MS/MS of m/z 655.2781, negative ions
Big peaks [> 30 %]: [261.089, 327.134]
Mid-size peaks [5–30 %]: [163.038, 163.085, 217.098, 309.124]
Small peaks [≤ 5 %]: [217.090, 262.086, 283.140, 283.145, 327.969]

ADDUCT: [2M-H]-
FORMULA: C18H20N2O4
FRAGMENTS: 327.134 C18H19N2O4-; 309.124 C18H17N2O3-; 261.089 C13H13N2O4-; 217.098 C12H13N2O2-
RDBE: 10
GROUPS: carboxylic acid; amide; benzene ring
SMILES: c1(NC(=O)C2C3C=CC(C3)C2C(=O)O)cccc(C(=O)N(C)C)c1
NAME: 3-{[3-(dimethylcarbamoyl)phenyl]carbamoyl}bicyclo[2.2.1]hept-5-ene-2-carboxylic acid
INSTRUMENT: Bruker timsTOF Pro 2
COLLISION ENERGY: 40 eV
CCS: 246.2
